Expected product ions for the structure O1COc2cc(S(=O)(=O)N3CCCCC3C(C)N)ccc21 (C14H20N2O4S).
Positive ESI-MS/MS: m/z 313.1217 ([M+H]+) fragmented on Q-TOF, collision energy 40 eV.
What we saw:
184.9914, 30%; 149.0605, 3%; 137.0241, 31%; 121.0291, 100%; 112.1124, 3%; 95.0862, 3%; 84.0814, 3%
